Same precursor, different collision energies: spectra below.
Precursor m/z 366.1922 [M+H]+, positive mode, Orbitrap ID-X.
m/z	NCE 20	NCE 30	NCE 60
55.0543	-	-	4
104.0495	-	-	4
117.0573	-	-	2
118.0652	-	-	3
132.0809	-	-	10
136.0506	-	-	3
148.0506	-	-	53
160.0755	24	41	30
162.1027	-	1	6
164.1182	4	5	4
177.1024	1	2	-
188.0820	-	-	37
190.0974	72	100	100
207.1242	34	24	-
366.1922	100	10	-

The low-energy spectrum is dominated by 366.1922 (C20H24N5O2+), the high-energy spectrum by 190.0974 (C10H12N3O+).
FRAGMENTS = 207.1242 C10H15N4O+; 190.0974 C10H12N3O+; 188.0820 C10H10N3O+; 160.0755 C10H10NO+; 148.0506 C7H6N3O+; 132.0809 C9H10N+
FORMULA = C20H23N5O2
SMILES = O=C(Nc1ccc(N2CCCC2)nc1)NC1CC(=O)N(c2ccccc2)C1
